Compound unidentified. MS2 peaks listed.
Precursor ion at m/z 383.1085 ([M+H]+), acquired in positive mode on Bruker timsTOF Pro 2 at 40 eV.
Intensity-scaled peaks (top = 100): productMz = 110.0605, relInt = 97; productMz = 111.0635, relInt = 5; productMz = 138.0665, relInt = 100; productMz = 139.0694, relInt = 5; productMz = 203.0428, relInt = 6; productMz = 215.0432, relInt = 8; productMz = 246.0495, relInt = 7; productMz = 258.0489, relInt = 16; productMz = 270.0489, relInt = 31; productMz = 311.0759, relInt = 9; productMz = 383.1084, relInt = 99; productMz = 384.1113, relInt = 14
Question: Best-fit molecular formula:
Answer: C15H13F3N6O3
Question: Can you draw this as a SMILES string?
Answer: Cn1c(=O)n(Cc2nnc3n2CCOC3)c(=O)c2ccc(C(F)(F)F)nc21
